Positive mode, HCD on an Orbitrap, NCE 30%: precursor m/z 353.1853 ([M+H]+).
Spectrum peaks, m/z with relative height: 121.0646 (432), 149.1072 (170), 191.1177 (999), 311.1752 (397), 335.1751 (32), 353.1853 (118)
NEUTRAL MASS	352.1787
PRECURSOR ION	C21H25N2O3+
FRAGMENTS	335.1751 C21H23N2O2+; 311.1752 C19H23N2O2+; 191.1177 C11H15N2O+; 149.1072 C9H13N2+; 121.0646 C8H9O+
NEUTRAL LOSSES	H2O (water) to 335.1751, C2H2O (ketene) to 311.1752
DIAGNOSTIC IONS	121.0646 = methoxybenzyl
FORMULA	C21H24N2O3
RDBE	11
GROUPS	amide; methoxy; benzene ring
SMILES	COc1ccc(CCC(=O)Nc2ccc3c(c2)N(C(C)=O)CCC3)cc1
